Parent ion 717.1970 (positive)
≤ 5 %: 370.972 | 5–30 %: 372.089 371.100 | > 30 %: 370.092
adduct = [2M+Na]+
formula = C17H18ClN3O3
instrument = Bruker timsTOF Pro 2
collision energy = 40 eV
ccs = 244.5
